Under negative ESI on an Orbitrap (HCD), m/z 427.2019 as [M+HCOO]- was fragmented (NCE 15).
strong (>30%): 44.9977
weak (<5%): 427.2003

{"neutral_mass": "382.2039", "formula": "C18H30N4O3S", "groups": "amide, sulfonamide, piperidine, imidazole", "smiles": "CCn1cnc(S(=O)(=O)N2CCC(C(=O)NC3CCCCCC3)CC2)c1"}
